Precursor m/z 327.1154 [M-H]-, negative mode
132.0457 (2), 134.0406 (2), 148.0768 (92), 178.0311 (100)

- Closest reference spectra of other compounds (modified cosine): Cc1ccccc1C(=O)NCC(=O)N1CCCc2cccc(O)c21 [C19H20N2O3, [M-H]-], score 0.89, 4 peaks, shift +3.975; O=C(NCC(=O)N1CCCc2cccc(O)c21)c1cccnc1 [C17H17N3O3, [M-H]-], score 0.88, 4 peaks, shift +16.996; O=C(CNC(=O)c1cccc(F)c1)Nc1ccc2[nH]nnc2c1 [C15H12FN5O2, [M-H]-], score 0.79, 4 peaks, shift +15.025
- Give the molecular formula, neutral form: C18H17FN2O3
- Assign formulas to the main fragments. 178.0311 C9H5FNO2-, 148.0768 C9H10NO-
- Can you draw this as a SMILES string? C(NC(=O)c1cccc(F)c1)C(=O)N1CCOc2cc(C)ccc21
- Molecule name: 3-fluoro-N-[2-(7-methyl-3,4-dihydro-2H-1,4-benzoxazin-4-yl)-2-oxoethyl]benzamide
- MS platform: Bruker timsTOF Pro 2
- Which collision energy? 20 eV
- CCS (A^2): 178.5
